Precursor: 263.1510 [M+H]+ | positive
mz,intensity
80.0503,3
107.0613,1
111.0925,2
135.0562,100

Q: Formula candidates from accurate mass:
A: C10H19FN4O3 (-1.5 ppm), C13H18N4O2 (+2.9 ppm), C12H23ClN2O2 (-4.1 ppm), C8H19ClN8 (+6.1 ppm), C12H22O6 (+8.0 ppm); 8 CHNOPSFCl formulas within 10 ppm
Q: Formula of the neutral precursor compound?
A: C13H18N4O2
Q: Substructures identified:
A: amide; pyrazole
Q: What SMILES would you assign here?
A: CCC(=O)N1CCN(C(=O)c2cnn3c2CCC3)C1
Q: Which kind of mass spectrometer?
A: Bruker timsTOF Pro 2
Q: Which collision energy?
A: 40 eV
Q: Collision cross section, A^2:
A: 164.1
